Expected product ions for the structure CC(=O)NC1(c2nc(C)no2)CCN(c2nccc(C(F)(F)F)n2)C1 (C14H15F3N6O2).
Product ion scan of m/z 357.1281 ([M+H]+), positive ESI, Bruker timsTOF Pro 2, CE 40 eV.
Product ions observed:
[83.025, 0.07] [85.041, 0.02] [164.043, 0.04] [176.044, 0.05] [188.044, 0.03] [190.059, 0.02] [194.053, 0.02] [202.059, 0.07] [204.075, 0.04] [214.059, 0.71] [229.070, 0.02] [231.086, 1.00] [242.054, 0.03] [298.091, 0.03]
